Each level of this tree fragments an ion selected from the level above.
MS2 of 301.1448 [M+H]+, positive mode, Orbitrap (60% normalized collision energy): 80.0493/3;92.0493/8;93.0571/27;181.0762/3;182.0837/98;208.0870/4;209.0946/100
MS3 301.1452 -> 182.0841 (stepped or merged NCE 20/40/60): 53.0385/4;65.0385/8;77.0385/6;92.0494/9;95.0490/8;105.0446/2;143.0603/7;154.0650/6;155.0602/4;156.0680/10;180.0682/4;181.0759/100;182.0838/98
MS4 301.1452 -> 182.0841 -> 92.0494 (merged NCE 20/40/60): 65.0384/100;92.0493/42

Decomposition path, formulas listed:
C19H17N4+ -(C7H7N2)-> C12H10N2+ -(C6H4N)-> C6H6N+
1. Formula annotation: C19H16N4
2. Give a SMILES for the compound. c12ccccc1nc(-c1cccc(NCc3cccnc3)c1)[nH]2
